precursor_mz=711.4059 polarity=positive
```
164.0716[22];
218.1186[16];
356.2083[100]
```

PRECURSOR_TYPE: [2M+H]+
So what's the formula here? C19H25N5O2
Propose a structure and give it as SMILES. O=C(COc1ccccc1CNC1CCc2ncnn2C1)NCC1CC1
MS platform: Bruker timsTOF Pro 2
Collision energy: 20/40/60 eV combined
Collision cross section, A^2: 255.1
